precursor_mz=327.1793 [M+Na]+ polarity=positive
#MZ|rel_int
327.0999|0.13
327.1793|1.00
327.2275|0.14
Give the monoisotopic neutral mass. 304.1899. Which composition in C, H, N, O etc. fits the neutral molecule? C16H24N4O2. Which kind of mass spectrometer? Orbitrap ID-X. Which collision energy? 20% (normalized).
